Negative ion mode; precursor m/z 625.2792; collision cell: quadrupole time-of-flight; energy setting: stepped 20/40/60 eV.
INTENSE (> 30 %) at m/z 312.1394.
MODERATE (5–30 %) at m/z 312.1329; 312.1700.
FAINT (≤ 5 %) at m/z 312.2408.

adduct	[2M-H]-
formula	C17H19N3O3
